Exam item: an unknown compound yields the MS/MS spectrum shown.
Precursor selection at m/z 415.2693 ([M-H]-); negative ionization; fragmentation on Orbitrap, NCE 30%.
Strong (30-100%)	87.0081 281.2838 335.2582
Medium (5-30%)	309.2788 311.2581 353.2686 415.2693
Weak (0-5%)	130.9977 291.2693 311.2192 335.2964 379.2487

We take [M-H]-, so the intact neutral weighs 415.2693 + 1.0073 = 416.2766 Da.
Entry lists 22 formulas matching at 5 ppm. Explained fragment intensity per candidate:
C23H41FO3S +1.3 ppm, 96%
C22H40O7 -2.0 ppm, 97%
C21H38F2N4S -4.7 ppm, 74%
C16H38F2N6O2S +5.0 ppm, 86%
Tie-break: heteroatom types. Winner C22H40O7 (-2.0 ppm, RDBE 3); runner-up C23H41FO3S needs more element kinds.
Fragments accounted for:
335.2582 C21H35O3-, loss of CH4O4
311.2581 C19H35O3-, loss of C3H4O4
309.2788 C20H37O2-, loss of C2H2O5
281.2838 C19H37O-, loss of C3H2O6
87.0081 C3H3O3-, loss of C19H36O4
Superclass/class: Organic acids and derivatives / Carboxylic acids and derivatives
Assigned: Agaric acid / C22H40O7 / CCCCCCCCCCCCCCCCC(C(=O)O)C(O)(CC(=O)O)C(=O)O
